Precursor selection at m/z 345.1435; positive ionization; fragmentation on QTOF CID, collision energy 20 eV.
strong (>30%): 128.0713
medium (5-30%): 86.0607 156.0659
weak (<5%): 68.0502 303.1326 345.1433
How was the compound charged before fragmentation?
[M+H]+
From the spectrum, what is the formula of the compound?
C16H19F3N2O3
Assigned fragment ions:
156.0659 C7H10NO3+, 128.0713 C6H10NO2+, 86.0607 C4H8NO+
Rings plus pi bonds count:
7
Moieties:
amide; alcohol; benzene ring; pyrrolidine; trifluoromethyl
Translate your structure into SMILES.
CC(=O)N1CC(O)CC1C(=O)NC(c1cccc(C)c1)C(F)(F)F
